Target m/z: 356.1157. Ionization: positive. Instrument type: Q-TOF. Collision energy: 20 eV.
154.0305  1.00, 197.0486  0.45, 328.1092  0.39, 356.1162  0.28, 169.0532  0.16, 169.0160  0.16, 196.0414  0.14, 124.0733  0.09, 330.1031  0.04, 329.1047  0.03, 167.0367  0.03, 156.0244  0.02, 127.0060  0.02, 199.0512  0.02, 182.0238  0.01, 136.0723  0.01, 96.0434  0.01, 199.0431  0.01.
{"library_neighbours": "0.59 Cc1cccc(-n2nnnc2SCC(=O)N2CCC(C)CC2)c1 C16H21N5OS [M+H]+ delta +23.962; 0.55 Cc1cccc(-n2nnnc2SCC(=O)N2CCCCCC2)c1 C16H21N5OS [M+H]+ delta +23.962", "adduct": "[M+Na]+", "candidate_formulas": "C15H19N5O2S (+1.6 ppm), C13H26Cl2FNO3 (-2.7 ppm), C12H17F6N3O (-3.3 ppm), C14H21ClF5N (-5.4 ppm), C8H22ClFN7O2P (+5.9 ppm); 56 CHNOPSFCl formulas within 10 ppm", "formula": "C15H19N5O2S", "precursor_ion": "C15H19N5NaO2S+", "fragments": "197.0486 C7H9N4OS+; 196.0414 C7H11NNaO2S+; 154.0305 C5H9NNaOS+", "smiles": "Cc1ccccc1-n1nnnc1SCC(=O)NCC1CCCO1"}
